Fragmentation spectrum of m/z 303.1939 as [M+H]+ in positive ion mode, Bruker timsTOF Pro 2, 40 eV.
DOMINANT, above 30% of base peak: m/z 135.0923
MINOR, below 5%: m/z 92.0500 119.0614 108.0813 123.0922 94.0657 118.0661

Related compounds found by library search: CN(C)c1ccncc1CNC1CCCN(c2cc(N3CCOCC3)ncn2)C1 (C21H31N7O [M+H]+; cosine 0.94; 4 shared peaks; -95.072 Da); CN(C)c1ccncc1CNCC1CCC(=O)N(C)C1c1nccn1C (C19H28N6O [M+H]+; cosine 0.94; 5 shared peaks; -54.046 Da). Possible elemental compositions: C14H26F4O2 (-0.9 ppm), C7H24ClFN10 (+2.7 ppm), C15H22N6O (+3.7 ppm), C17H28F2S (-4.5 ppm); 16 CHNOPSFCl formulas within 10 ppm. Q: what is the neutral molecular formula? C15H22N6O. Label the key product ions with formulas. 135.0923 C8H11N2+, 119.0614 C7H7N2+, 92.0500 C6H6N+. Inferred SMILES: CN(C)c1ccncc1CNCC1CCC(c2ncn[nH]2)O1.
